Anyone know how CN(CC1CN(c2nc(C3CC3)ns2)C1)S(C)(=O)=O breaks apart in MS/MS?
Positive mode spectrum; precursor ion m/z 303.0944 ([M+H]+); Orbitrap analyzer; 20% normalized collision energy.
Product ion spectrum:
Intense (>30%)	303.095
Moderate (5-30%)	154.043, 180.059
Faint (<5%)	122.027
